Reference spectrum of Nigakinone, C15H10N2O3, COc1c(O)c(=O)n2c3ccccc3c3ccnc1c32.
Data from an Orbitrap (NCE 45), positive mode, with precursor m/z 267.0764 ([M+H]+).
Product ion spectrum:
peak(252.053, 100)
peak(168.068, 89)
peak(183.055, 27)
peak(267.077, 13)
